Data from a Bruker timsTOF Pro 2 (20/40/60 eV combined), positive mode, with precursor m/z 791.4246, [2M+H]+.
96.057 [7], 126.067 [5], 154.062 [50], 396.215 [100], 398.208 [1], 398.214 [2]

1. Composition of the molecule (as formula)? C20H25N7O2
2. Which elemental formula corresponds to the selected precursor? C40H51N14O4+
3. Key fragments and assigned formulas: 396.215 C20H26N7O2+; 154.062 C6H8N3O2+; 96.057 C4H6N3+
4. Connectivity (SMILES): Cn1cnnc1COCC(=O)N1Cc2cnn(-c3ccccn3)c2CC(C)(C)C1
